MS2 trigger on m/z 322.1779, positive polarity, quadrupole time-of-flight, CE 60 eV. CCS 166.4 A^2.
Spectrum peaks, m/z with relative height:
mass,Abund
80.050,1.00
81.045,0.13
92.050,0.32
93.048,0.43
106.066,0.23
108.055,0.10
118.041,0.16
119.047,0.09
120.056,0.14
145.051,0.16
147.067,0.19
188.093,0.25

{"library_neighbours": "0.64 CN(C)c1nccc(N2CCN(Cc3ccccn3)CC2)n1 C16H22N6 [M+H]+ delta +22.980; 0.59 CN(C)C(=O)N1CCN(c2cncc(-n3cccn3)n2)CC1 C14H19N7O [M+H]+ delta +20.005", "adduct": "[M+H]+", "formula": "C17H19N7", "precursor_ion": "C17H20N7+", "fragments": "188.093 C9H10N5+, 147.067 C7H7N4+, 145.051 C7H5N4+, 120.056 C6H6N3+, 118.041 C6H4N3+, 106.066 C7H8N+, 92.050 C6H6N+, 80.050 C5H6N+", "smiles": "c1cnn(-c2cncc(N3CCN(Cc4ccncc4)CC3)n2)c1"}
